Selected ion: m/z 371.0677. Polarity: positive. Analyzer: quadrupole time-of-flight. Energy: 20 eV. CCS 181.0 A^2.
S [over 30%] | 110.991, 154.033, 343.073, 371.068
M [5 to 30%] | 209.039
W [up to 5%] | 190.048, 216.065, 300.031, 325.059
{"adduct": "[M+H]+", "formula": "C16H13F3N2O3S", "groups": "amide; lactam; benzene ring; piperazine; thiophene; trifluoromethyl", "smiles": "c1cc(OC(F)(F)F)ccc1C1C(=O)NCCN1C(=O)c1cccs1"}
